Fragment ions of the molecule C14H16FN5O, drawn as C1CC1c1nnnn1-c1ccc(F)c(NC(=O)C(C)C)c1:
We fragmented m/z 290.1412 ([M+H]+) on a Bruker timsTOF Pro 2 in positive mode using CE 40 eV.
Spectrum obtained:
192.0938 100
151.0553 76
125.0520 66
172.0878 50
98.0411 49
247.1250 49
110.0411 45
177.0753 42
164.0628 21
145.0766 12
165.0648 11
175.0669 10
CCS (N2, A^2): 169.8
